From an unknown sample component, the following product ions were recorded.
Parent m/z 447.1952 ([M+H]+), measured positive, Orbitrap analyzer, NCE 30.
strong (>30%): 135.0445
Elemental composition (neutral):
C23H30N2O5S
Structure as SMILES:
CCCCOc1ccc(S(=O)(=O)N2CCN(Cc3ccc4c(c3)OCO4)CC2)cc1C
